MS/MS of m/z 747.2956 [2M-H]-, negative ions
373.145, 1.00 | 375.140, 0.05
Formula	C17H22N6O2S
Instrument	Bruker timsTOF Pro 2
Collision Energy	20 eV
